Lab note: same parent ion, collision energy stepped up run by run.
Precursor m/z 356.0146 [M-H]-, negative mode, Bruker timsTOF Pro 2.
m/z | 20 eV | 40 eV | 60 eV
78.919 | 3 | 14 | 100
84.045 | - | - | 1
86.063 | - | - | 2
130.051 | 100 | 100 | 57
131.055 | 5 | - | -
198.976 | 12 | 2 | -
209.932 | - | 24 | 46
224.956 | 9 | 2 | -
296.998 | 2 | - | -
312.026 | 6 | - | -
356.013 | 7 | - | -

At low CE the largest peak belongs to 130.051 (C5H8NO3-); by high CE, 78.919 (Br-) is largest.
Question: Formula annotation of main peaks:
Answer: 209.932 C8H3BrO2-; 198.976 C8H8BrO-; 130.051 C5H8NO3-; 78.919 Br-
Question: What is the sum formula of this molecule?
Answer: C14H16BrNO5
Question: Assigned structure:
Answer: c1(OC)ccc(Br)cc1CC(=O)N1CCOCC1C(=O)O
